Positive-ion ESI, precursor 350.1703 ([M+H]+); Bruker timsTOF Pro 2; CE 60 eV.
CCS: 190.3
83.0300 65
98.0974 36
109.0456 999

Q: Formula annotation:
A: C18H24FN3OS
Q: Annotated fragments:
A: 109.0456 C7H6F+, 98.0974 C6H12N+
Q: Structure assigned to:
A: 4-[(2-fluorophenyl)methoxy]-1-{[5-(propan-2-yl)-1,3,4-thiadiazol-2-yl]methyl}piperidine
Q: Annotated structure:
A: CC(C)c1nnc(CN2CCC(OCc3ccccc3F)CC2)s1
